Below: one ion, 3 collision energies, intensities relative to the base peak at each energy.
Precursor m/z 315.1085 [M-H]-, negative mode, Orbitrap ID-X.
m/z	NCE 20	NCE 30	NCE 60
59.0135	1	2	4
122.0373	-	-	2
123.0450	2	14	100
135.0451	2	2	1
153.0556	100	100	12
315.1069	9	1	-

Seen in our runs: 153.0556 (C8H9O3-) tops the low-energy scan, 123.0450 (C7H7O2-) tops the high-energy scan.
Formula: C14H20O8
Np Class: Shikimates and Phenylpropanoids / Phenylethanoids (C6-C2) / Phenylethanoids
Smiles: OCCc1ccc(OC2OC(CO)C(O)C(O)C2O)c(O)c1
Name: 2-Hydroxy-4-(2-hydroxyethyl)phenyl-beta-D-glucopyranoside
